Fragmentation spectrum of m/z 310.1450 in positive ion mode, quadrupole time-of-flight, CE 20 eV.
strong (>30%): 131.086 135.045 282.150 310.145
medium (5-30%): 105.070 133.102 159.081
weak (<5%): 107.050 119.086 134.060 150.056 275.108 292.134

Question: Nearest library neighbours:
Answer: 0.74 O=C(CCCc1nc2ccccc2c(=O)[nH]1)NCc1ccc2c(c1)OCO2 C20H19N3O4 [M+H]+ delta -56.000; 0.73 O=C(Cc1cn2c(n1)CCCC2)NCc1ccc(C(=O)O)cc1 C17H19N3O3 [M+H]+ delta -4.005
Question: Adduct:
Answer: [M+H]+
Question: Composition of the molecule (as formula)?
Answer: C19H19NO3
Question: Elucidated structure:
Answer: Cc1cccc(C2(C(=O)NCc3ccc(C(=O)O)cc3)CC2)c1
Question: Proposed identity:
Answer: 4-({[1-(3-methylphenyl)cyclopropyl]formamido}methyl)benzoic acid
